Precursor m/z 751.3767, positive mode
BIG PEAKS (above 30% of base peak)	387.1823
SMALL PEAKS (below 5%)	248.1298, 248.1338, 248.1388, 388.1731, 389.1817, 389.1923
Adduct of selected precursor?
[2M+Na]+
State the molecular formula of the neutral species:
C18H28N4O2S
Fragment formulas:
387.1823 C18H28N4NaO2S+
What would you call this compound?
N-[1-(2,4-dimethyl-1,3-thiazol-5-yl)ethyl]-1-(pyrrolidine-1-carbonyl)piperidine-3-carboxamide
Deduced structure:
n1c(C)sc(C(C)NC(=O)C2CCCN(C(=O)N3CCCC3)C2)c1C
Instrument:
Bruker timsTOF Pro 2
Energy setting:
60 eV
CCS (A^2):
268.0
